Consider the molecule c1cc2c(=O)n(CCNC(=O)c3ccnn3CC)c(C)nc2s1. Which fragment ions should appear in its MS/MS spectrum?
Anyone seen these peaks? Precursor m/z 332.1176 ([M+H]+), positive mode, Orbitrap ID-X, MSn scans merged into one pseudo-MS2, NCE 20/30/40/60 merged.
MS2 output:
    40.0182  19
    42.0338  10
    45.0335  8
    64.0181  12
    94.0399  43
    95.0239  70
    122.0058  14
    123.0551  18
    125.0153  9
    126.0007  14
    138.0661  50
    149.0166  30
    166.0974  100
    167.0273  34
    192.0589  11
    193.0429  49
